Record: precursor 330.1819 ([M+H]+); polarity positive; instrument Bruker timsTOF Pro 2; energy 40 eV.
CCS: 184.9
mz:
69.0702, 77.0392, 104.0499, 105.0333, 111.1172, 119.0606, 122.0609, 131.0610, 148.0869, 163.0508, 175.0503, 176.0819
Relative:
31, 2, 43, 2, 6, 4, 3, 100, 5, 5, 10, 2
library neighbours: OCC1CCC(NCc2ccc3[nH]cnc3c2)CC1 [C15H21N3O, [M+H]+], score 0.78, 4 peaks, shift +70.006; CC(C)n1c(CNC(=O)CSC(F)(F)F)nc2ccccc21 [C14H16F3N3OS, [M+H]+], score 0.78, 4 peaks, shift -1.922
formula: C18H23N3O3
smiles: CC1CCCC(NC(=O)COc2nnc(-c3ccccc3)o2)C1C
